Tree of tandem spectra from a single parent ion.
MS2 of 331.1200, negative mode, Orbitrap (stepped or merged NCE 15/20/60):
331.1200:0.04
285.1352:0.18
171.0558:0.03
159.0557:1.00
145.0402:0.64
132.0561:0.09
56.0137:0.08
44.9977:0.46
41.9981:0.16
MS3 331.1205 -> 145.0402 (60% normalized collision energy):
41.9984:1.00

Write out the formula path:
C19H15N4O2- -(C11H10N2O)-> C8H5N2O-
Which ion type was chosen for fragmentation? [M-H]-. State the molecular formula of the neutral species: C19H16N4O2. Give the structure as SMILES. CC(Cc1nc(-c2ccccc2)no1)NC(=O)c1cccc(C#N)c1.
